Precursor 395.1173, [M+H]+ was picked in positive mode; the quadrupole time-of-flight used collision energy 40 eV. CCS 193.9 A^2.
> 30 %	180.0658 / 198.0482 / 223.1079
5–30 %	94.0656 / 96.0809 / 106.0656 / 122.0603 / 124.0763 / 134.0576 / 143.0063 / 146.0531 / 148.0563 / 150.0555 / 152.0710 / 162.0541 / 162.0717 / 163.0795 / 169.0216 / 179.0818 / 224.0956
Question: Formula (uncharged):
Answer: C19H20ClFN2O4
Question: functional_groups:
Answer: amide, benzene ring, morpholine, aryl fluoride, aryl chloride
Question: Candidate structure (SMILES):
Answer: O=C(c1coc(C2CCOCC2)n1)N1CCOC(c2ccc(F)cc2Cl)C1
Question: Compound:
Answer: 2-(2-chloro-4-fluorophenyl)-4-[2-(oxan-4-yl)-1,3-oxazole-4-carbonyl]morpholine
